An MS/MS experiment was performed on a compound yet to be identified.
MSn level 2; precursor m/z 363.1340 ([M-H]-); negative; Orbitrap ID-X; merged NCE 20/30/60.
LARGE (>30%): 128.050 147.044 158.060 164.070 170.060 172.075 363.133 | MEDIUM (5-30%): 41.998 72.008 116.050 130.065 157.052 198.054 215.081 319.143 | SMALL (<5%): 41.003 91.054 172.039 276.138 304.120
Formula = C21H20N2O4
Smiles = c1(CC(NC(=O)Cn2cc(C(C)=O)c3ccccc32)C(=O)O)ccccc1
Name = EiM08-11072
